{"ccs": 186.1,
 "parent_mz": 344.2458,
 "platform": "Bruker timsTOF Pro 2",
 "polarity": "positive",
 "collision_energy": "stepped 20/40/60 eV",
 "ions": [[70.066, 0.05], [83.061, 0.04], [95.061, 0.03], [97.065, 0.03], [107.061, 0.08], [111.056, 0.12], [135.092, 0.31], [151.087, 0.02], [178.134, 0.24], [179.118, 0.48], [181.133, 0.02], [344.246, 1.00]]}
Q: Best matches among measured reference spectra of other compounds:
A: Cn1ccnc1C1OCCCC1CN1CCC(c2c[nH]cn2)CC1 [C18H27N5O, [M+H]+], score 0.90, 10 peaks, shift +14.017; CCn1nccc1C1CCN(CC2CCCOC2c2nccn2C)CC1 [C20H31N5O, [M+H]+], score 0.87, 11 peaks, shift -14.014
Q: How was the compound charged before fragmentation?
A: [M+H]+
Q: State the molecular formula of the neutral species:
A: C19H29N5O
Q: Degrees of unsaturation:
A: 8
Q: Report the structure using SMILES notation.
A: Cn1cc(C2CCN(CC3CCCOC3c3nccn3C)CC2)cn1
